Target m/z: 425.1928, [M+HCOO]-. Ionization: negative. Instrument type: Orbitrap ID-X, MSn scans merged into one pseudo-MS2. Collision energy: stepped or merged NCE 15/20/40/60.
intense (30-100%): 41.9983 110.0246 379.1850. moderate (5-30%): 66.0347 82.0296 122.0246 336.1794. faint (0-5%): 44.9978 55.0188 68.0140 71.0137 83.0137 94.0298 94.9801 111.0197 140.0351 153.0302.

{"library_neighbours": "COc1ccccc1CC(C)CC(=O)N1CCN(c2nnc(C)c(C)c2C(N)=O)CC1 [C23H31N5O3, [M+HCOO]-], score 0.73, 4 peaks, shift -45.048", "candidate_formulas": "C19H28N2O6 (-0.4 ppm), C15H25ClN10 (-1.6 ppm), C17H28ClF3N4 (-2.3 ppm), C13H29N6O5P (+2.3 ppm); 32 CHNOPSFCl formulas within 5 ppm", "formula": "C19H28N2O6", "fragments": "379.1850 C19H27N2O6-, 336.1794 C18H26NO5-, 122.0246 C6H4NO2-, 110.0246 C5H4NO2-, 41.9983 CNO-", "diagnostic_ions": "41.9983 = cyanate", "rdbe": "7", "class": "Pyrimidine nucleosides", "groups": "alcohol, pyrimidine, prenyl", "smiles": "C(C)(C)=CCCC(C)=CCOCC1OC(n2ccc(=O)[nH]c2=O)C(O)C1O", "name": "Simamycin"}
